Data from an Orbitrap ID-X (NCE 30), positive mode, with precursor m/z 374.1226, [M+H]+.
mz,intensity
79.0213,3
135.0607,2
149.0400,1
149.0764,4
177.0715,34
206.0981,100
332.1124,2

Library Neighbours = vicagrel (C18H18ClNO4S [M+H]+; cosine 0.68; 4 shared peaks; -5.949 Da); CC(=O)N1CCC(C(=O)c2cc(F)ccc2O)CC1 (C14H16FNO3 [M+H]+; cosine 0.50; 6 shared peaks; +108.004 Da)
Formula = C20H20FNO3S
Class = Organoheterocyclic compounds / Thienopyridines
Groups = ester, ketone, tertiary amine, benzene ring, thiophene, aryl fluoride
Smiles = CC(=O)Oc1cc2c(s1)CCN(C(C(=O)C1CC1)c1ccccc1F)C2
Name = Prasugrel
